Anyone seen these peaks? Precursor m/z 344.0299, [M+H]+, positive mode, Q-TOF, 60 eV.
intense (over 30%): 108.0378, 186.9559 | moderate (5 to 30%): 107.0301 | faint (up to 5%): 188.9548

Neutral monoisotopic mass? 343.0219
Which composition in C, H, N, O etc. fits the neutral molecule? C14H15BrFNO3
Annotate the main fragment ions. 186.9559 C7H5BrF+, 108.0378 C7H5F+, 107.0301 C7H4F+
Detected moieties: carboxylic acid, amide, benzene ring, aryl fluoride, aryl bromide
Any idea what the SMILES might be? CC(C(=O)O)C(=O)N(Cc1cc(Br)ccc1F)C1CC1
